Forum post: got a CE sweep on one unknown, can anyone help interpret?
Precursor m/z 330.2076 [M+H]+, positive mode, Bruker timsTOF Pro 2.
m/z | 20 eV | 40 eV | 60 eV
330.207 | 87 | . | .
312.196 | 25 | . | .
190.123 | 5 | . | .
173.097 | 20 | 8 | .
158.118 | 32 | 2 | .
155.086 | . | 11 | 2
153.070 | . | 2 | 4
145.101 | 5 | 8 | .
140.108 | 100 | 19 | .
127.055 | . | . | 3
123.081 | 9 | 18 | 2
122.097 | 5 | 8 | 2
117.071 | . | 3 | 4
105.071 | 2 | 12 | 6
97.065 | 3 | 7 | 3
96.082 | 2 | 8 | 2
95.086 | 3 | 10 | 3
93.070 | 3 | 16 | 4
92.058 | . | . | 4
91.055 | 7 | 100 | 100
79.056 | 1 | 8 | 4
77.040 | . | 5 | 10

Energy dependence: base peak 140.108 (C8H14NO+) at low CE -> 91.055 (C7H7+) at high CE.
FRAGMENTS: 312.196 C20H26NO2+, 173.097 C12H13O+, 158.118 C8H16NO2+, 155.086 C12H11+, 140.108 C8H14NO+, 123.081 C8H11O+, 105.071 C8H9+, 95.086 C7H11+
FORMULA: C20H27NO3
SMILES: O=C(CC1CC(c2ccccc2)C1)NC1CC(O)C12CCOCC2
